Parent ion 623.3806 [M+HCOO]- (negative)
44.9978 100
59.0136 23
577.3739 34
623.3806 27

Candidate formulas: C33H54O8 (+0.9 ppm), C35H46N8 (-3.7 ppm), C30H58O8S (-4.9 ppm); 76 CHNOPSFCl formulas within 5 ppm. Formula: C33H54O8. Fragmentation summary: 577.3739 C33H53O8-; 59.0136 C2H3O2-; 44.9978 CHO2-. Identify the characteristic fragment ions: 59.0136 = acetate or sugar cross-ring ion. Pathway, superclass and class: Terpenoids; Steroids. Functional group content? alcohol; glycoside; steroid-type tetracycle. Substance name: TIMOSAPONIN A1. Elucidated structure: CC1CCC2(OC1)OC1CC3C4CCC5CC(OC6OC(CO)C(O)C(O)C6O)CCC5(C)C4CCC3(C)C1C2C. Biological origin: Anemarrhena asphodeloides, Solanum melongena, Solanum lyratum. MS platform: Orbitrap ID-X. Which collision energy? NCE 20/30/60 merged.
